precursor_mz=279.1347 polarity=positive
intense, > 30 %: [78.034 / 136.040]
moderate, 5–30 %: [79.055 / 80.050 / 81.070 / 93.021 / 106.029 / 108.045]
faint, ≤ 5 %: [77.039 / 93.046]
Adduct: [M+H]+
Formula: C14H18N2O4
Groups: carboxylic acid, amide, methoxy, pyridine
Smiles: COc1ncccc1C(=O)NC1CCC(C(=O)O)CC1
Instrument: Bruker timsTOF Pro 2
Collision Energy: 60 eV
Ccs: 162.0
